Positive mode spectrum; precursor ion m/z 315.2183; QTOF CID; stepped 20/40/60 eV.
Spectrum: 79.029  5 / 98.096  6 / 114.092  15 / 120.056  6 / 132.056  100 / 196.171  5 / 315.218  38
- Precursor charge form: [M+H]+
- What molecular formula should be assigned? C18H26N4O
- Structural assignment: C1CCCC(OC2CCN(Cc3cnc4cnccn34)CC2)C1
